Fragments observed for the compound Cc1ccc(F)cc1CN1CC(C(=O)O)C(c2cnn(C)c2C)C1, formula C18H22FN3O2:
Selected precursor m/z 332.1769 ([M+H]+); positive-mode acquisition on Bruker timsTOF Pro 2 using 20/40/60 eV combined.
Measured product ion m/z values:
123.0611 1.000, 332.1775 0.841, 103.0549 0.137, 181.0978 0.098, 77.0390 0.074, 303.1509 0.058, 152.0879 0.040, 314.1668 0.038, 109.0767 0.030, 97.0453 0.025, 208.1091 0.023, 164.1192 0.021
